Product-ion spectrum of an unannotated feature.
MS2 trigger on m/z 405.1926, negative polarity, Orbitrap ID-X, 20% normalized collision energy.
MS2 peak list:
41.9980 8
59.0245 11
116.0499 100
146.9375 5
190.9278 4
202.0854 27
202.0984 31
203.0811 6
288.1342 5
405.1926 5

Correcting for [M-H]-, the parent compound comes out at 405.1926 + 1.0073 = 406.1999 Da.
5 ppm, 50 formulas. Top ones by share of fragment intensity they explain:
C13H24F2N10O3 -0.5 ppm, 96%
C18H27ClN8O +0.6 ppm, 96%
C17H27N8O2P +1.0 ppm, 96%
C23H26N4O3 -1.5 ppm, 96%
C18H26F4N4O2 +1.7 ppm, 96%
Result: C23H26N4O3 (-1.5 ppm, RDBE 13). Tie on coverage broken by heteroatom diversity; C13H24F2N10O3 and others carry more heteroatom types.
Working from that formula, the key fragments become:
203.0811 C11H11N2O2-, loss of C12H14N2O
202.0984 C11H12N3O-, loss of C12H13NO2
116.0499 C8H6N-, loss of C15H19N3O3
59.0245 CH3N2O-, loss of C22H22N2O2
41.9980 CNO-, loss of C22H25N3O2; cyanate
Annotated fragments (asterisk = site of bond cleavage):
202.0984 *NC(=O)NCCn1ccc2ccccc21
116.0499 *n1ccc2ccccc21
59.0245 *NC(=O)N*
Note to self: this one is CCOc1ccc(N2CC(NC(=O)NCCn3ccc4ccccc43)CC2=O)cc1, C23H26N4O3.
FYI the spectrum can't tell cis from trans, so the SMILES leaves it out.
